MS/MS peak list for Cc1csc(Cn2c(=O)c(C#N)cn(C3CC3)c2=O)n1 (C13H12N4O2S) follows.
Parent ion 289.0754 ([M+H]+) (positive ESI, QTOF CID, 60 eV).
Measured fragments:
68.0501 10
70.9954 46
72.0032 86
73.9985 3
85.0109 15
89.0390 28
90.0465 12
98.9998 17
112.0224 59 C5H6NS+
114.0182 3
125.0163 100
